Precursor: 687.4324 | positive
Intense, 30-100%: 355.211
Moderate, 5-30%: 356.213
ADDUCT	[2M+Na]+
NEUTRAL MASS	332.2212
FORMULA	C18H28N4O2
PRECURSOR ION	C36H56N8NaO4+
INSTRUMENT	Bruker timsTOF Pro 2
COLLISION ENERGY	60 eV
CCS	268.2
